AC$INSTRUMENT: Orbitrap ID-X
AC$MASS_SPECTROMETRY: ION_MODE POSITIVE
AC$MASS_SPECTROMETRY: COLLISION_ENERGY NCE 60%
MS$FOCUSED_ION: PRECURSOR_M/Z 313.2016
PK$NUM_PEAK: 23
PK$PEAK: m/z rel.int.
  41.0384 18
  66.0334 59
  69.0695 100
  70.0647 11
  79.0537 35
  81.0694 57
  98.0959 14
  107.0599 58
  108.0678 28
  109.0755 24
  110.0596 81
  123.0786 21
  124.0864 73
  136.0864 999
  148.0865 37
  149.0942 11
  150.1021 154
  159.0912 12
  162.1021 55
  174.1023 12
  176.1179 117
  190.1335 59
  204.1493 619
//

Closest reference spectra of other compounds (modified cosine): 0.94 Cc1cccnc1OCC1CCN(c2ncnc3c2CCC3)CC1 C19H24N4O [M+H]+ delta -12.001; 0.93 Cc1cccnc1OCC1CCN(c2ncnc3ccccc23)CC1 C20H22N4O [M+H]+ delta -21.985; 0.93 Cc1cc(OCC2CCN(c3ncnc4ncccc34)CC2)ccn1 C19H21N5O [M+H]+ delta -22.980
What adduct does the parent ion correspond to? [M+H]+
Neutral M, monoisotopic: 312.1950
Composition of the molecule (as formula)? C18H24N4O
Fragment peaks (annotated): 204.1493 C12H18N3+, 176.1179 C10H14N3+, 150.1021 C8H12N3+, 136.0864 C7H10N3+, 69.0695 C5H9+
Propose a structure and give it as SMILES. Cc1cc(OCC2CCN(c3ncnc(C)c3C)CC2)ccn1
